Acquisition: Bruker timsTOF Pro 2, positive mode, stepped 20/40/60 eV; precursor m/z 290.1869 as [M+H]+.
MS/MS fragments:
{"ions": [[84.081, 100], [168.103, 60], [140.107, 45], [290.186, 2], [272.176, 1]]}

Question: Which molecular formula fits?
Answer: C16H23N3O2
Question: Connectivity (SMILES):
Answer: CCC(=O)N1CCCCC1C(=O)NCc1ncccc1C
